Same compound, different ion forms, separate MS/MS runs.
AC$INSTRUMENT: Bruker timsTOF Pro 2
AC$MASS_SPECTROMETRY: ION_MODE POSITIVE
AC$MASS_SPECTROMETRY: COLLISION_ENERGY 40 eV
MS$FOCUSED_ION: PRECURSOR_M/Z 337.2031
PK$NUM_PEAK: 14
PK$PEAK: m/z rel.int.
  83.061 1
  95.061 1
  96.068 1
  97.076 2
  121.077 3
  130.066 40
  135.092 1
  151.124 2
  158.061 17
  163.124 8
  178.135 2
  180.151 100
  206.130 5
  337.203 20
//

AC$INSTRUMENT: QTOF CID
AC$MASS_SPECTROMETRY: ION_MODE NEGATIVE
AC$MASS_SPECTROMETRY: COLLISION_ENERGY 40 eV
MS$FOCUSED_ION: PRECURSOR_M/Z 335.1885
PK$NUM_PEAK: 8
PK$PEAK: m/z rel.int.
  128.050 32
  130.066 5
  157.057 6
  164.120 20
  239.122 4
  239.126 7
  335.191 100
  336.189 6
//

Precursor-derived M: 336.1958 from 337.2031 as [M+H]+, 336.1958 from 335.1885 as [M-H]-.
Formula: C20H24N4O
Fragments: from the [M-H]- precursor, 164.120 C9H14N3-, 130.066 C9H8N-, 128.050 C9H6N-
Smiles: Cn1ccnc1CC1CCCN(C(=O)Cc2c[nH]c3ccccc23)C1
Name: 2-(1H-indol-3-yl)-1-{3-[(1-methyl-1H-imidazol-2-yl)methyl]piperidin-1-yl}ethan-1-one
